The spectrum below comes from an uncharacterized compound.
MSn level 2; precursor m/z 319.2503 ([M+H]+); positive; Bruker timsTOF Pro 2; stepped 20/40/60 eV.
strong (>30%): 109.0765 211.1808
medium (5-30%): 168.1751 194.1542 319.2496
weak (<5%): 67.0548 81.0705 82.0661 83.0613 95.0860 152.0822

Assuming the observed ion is [M+H]+, M is 319.2503 - 1.0073 = 318.2430 Da.
10 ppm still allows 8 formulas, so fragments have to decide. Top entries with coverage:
C15H31FN4O2 -0.3 ppm, 40%
C18H30N4O +3.3 ppm, 96%
C11H27FN10 +8.2 ppm, 62%
Scoring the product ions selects C18H30N4O (mass error +3.3 ppm, RDBE 6).
Fragment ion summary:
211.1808 C12H23N2O+, loss of C6H8N2
194.1542 C12H20NO+, loss of C6H11N3
168.1751 C11H22N+, loss of C7H9N3O
109.0765 C6H9N2+, loss of C12H22N2O
95.0860 C7H11+, loss of C11H20N4O
Substructures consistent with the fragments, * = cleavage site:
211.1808 *NC(=O)N1CCCC2(CCCCC2)CC1
194.1542 *C(=O)N1CCCC2(CCCCC2)CC1
168.1751 *N1CCCC2(CCCCC2)CC1
109.0765 *C(C)c1ccn(C)n1
Top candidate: N-[1-(1-methyl-1H-pyrazol-3-yl)ethyl]-9-azaspiro[5.6]dodecane-9-carboxamide, C18H30N4O, SMILES CC(NC(=O)N1CCCC2(CCCCC2)CC1)c1ccn(C)n1
